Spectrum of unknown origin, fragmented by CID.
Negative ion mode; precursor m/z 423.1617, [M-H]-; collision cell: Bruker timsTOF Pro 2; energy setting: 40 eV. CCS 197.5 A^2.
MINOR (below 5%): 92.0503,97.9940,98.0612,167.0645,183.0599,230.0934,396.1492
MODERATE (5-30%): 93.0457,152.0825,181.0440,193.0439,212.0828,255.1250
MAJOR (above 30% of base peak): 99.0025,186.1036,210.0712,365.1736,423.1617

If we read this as [M-H]-, the neutral should be 423.1617 + 1.0073 = 424.1690 Da.
Elemental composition C21H24N6O2S (+2.0 ppm, RDBE 13), picked from 181 formulas within 10 ppm.
How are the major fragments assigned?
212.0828 C12H10N3O-, loss of C9H13N3OS
210.0712 C9H12N3OS-, loss of C12H11N3O
186.1036 C11H12N3-, loss of C10H11N3O2S
152.0825 C7H10N3O-, loss of C14H13N3OS
99.0025 C3H3N2S-, loss of C18H20N4O2
Likely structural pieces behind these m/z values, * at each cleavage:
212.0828 *C(=O)c1cnn(-c2ccccn2)c1C(C)C
210.0712 *N1CCCC(C(=O)Nc2nccs2)C1
186.1036 *c1cnn(-c2ccccn2)c1C(C)C
99.0025 *Nc1nccs1
Candidate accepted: CC(C)c1c(C(=O)N2CCCC(C(=O)Nc3nccs3)C2)cnn1-c1ccccn1, C21H24N6O2S.
